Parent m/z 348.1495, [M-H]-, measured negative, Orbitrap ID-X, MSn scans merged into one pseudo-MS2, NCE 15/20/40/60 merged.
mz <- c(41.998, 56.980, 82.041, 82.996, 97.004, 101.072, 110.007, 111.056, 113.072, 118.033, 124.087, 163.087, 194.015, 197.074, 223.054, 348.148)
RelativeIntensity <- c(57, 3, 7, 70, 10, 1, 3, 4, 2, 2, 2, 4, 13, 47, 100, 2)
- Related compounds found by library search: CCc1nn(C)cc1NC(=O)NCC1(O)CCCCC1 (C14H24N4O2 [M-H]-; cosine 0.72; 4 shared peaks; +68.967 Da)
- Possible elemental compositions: C16H23N5O2S (-1.3 ppm), C13H21F2N5O4 (+1.8 ppm), C9H26ClFN7O2P (+2.8 ppm); 25 CHNOPSFCl formulas within 5 ppm
- what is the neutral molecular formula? C16H23N5O2S
- Anything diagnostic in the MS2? 41.998 = cyanate
- Annotated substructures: amide; urea; thiophene; pyrazole
- Connectivity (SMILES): CCCn1nccc1NC(=O)NC(CC)C(=O)NCc1cccs1
